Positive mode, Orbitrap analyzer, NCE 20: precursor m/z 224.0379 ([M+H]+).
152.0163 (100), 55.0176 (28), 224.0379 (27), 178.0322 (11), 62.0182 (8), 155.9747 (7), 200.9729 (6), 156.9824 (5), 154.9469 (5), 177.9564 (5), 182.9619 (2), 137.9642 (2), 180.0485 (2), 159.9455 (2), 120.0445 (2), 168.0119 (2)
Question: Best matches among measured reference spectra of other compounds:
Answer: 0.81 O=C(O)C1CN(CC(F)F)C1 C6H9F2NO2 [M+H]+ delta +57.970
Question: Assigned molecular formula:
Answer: C10H9NO3S
Question: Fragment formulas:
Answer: 178.0322 C9H8NOS+; 152.0163 C7H6NOS+; 62.0182 C2H6S+; 55.0176 C3H3O+
